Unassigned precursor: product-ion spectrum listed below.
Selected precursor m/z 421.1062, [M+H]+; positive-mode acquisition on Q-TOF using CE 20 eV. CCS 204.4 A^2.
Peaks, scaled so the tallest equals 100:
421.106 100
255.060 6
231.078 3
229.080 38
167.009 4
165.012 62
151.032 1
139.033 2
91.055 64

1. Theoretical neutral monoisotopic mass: 420.0980
2. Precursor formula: C18H16F3N6OS+
3. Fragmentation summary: 165.012 C7H5N2OS+, 91.055 C7H7+
4. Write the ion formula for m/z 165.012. C7H5N2OS+
5. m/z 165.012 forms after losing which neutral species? C11H11F3N4
6. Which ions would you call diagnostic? 91.055 = benzyl/tropylium
7. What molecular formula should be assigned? C18H15F3N6OS
8. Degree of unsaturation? 13
9. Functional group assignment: amide, benzene ring, thiophene, pyrazole, trifluoromethyl
10. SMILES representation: Cc1nn(Cc2ccccc2)c2sc(C(=O)NCc3nc(C(F)(F)F)n[nH]3)cc12
